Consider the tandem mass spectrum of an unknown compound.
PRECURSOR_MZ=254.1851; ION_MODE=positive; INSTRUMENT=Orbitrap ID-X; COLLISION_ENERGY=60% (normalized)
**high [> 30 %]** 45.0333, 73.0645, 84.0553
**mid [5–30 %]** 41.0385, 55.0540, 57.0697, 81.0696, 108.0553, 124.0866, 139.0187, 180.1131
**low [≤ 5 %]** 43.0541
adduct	[M+H]+
neutral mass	253.1790
precursor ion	C13H24N3O2+
fragments	108.0553 C5H6N3+, 84.0553 C3H6N3+, 73.0645 C4H9O+, 57.0697 C4H9+, 45.0333 C2H5O+
diagnostic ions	57.0697 = butyl cation
formula	C13H23N3O2
rdbe	4
groups	amide, methoxy, pyrazole
smiles	C(C(=O)Nc1ccn(C(C)COC)n1)C(C)(C)C
